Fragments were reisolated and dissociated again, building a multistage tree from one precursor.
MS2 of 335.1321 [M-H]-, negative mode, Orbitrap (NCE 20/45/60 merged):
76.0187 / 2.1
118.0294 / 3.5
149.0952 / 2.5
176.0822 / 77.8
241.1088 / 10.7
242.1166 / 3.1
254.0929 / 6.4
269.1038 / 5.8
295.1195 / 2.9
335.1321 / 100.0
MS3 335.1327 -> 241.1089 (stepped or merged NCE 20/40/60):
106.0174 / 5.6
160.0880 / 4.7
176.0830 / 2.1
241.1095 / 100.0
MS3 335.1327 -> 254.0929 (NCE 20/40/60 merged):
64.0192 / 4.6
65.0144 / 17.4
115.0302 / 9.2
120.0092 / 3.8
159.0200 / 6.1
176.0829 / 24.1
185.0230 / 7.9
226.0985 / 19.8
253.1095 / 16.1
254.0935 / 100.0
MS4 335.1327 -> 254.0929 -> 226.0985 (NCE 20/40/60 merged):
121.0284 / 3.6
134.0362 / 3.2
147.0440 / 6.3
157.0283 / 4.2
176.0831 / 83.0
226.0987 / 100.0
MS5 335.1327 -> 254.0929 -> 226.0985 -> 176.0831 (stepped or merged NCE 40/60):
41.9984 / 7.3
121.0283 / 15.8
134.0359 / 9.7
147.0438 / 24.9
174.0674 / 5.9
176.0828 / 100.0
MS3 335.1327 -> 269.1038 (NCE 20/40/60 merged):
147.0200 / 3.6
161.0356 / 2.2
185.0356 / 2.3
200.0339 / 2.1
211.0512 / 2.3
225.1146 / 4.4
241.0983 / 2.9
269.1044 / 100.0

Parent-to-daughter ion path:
C16H17F2N4O2- -(C3H4F2O)-> C13H13N4O-
C16H17F2N4O2- -(C2H5F2N)-> C14H12N3O2- -(CO)-> C13H12N3O- -(C4H2)-> C9H10N3O-
C16H17F2N4O2- -(C2H4F2)-> C14H13N4O2-
Proposed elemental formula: C16H18F2N4O2
Substance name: N-(5-cyclopentyl-1H-pyrazol-3-yl)-6-(2,2-difluoroethoxy)pyridine-3-carboxamide
Assigned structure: O=C(Nc1cc(C2CCCC2)[nH]n1)c1ccc(OCC(F)F)nc1
